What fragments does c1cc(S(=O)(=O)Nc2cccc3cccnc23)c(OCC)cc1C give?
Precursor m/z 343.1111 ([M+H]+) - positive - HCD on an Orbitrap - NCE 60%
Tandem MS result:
MZ | I(rel) | assignment
144.0684 | 100 | C9H8N2+
143.0607 | 7 | C9H7N2+
123.0442 | 4 | 
117.0574 | 2 | 
107.0492 | 27 | C7H7O+
95.0492 | 2 | 
79.0542 | 5 | C6H7+
